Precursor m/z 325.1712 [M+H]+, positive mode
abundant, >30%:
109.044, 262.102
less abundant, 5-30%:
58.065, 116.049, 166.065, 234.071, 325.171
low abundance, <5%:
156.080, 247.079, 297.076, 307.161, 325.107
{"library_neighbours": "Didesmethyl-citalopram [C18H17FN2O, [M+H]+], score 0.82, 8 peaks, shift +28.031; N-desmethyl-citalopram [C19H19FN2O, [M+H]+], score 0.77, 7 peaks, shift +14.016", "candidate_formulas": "C20H21FN2O (+0.4 ppm), C12H23ClF2N6 (-0.5 ppm), C22H25Cl (-1.7 ppm), C15H21F5N2 (+4.4 ppm); 15 CHNOPSFCl formulas within 5 ppm", "formula": "C20H21FN2O", "diagnostic_ions": "109.044 = fluorobenzyl; 58.065 = dimethyliminium", "name": "Escitalopram", "smiles": "CN(C)CCCC1(c2ccc(F)cc2)OCc2cc(C#N)ccc21", "instrument": "Orbitrap ID-X", "collision_energy": "NCE 30"}
